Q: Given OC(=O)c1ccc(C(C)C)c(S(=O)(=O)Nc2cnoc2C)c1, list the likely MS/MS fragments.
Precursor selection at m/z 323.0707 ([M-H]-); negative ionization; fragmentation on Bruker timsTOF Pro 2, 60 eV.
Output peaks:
63.962 5
116.051 11
121.031 100
130.069 6
133.067 7
144.080 8
156.044 7
